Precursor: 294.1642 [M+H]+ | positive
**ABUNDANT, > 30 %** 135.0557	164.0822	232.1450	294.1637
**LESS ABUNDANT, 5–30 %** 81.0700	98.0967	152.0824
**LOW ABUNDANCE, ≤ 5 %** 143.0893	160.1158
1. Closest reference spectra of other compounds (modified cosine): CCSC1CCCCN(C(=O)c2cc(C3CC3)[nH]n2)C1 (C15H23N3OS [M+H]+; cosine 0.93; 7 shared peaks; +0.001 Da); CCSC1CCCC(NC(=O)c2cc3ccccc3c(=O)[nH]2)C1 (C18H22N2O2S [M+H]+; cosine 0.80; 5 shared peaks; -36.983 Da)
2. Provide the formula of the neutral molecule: C15H23N3OS
3. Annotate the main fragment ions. 232.1450 C13H18N3O+, 164.0822 C8H10N3O+, 160.1158 C8H18NS+, 152.0824 C7H10N3O+, 135.0557 C7H7N2O+, 98.0967 C6H12N+, 81.0700 C6H9+
4. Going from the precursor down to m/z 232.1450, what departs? C2H6S
5. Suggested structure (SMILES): C1CCc2[nH]nc(C(=O)N3CCCCC(SCC)C3)c21
6. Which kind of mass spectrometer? Bruker timsTOF Pro 2
7. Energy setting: 20 eV
8. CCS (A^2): 167.9
